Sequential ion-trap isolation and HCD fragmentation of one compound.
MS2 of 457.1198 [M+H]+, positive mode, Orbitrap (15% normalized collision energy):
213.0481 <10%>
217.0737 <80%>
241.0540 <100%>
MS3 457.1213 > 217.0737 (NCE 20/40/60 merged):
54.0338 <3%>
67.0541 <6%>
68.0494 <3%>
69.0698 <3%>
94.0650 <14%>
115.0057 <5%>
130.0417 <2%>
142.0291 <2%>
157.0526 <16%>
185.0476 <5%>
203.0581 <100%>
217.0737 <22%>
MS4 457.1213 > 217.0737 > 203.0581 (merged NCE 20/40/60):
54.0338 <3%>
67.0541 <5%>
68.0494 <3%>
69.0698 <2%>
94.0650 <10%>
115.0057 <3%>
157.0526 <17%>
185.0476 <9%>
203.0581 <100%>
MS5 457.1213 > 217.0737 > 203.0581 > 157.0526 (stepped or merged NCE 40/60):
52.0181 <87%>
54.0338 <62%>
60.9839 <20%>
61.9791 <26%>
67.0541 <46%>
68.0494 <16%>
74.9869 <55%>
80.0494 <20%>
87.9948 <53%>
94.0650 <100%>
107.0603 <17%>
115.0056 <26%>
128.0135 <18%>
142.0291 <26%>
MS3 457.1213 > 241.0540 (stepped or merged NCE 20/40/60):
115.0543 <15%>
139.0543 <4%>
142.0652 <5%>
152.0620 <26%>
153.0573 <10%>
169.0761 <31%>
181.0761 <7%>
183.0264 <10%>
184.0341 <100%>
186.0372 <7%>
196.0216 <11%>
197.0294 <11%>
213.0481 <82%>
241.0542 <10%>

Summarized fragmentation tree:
C21H22ClN6O2S+ -(C12H8N4S)-> C9H14ClN2O2+ -(CH2)-> C8H12ClN2O2+ -(CH2O2)-> C7H10ClN2+
C21H22ClN6O2S+ -(C9H13ClN2O2)-> C12H9N4S+
FORMULA: C21H21ClN6O2S
SMILES: CCCCc1nc(Cl)c(C(=O)OC)n1Cc1ccc(-c2ccccc2-c2nn[nH]n2)s1
